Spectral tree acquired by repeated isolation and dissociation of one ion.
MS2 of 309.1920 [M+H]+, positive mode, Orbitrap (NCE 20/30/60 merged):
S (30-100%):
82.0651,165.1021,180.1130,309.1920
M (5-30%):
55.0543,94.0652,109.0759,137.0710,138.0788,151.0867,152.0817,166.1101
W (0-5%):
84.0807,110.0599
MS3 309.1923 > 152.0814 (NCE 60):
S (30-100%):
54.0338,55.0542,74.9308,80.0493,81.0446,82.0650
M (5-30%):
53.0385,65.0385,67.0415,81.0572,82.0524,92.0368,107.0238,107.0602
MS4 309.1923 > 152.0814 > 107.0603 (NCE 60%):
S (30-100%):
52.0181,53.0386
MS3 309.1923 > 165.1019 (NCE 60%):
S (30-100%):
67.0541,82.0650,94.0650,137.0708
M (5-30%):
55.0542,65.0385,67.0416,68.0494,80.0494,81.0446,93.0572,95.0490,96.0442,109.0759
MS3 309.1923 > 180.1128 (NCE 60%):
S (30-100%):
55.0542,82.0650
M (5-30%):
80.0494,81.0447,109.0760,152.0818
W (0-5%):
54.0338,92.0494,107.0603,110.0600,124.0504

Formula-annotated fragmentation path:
C15H25N4O3+ -(C8H15NO2)-> C7H10N3O+ -(CH3NO)-> C6H7N2+
C15H25N4O3+ -(C6H12N2O2)-> C9H13N2O+
C15H25N4O3+ -(C6H11NO2)-> C9H14N3O+
FORMULA	C15H24N4O3
SMILES	CCNC(=O)N1CCCCC1c1nnc(C2CCOCC2)o1
